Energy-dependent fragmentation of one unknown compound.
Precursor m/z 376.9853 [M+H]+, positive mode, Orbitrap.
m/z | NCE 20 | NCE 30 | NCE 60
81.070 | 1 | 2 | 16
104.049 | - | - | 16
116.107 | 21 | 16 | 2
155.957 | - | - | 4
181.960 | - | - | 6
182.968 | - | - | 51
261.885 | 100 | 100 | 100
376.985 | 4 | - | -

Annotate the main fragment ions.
261.885 C7H6Br2N+; 182.968 C7H6BrN+; 116.107 C6H14NO+; 81.070 C6H9+
So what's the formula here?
C13H18Br2N2O
Propose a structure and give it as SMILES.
c1(Br)cc(Br)cc(CNC2CCC(O)CC2)c1N
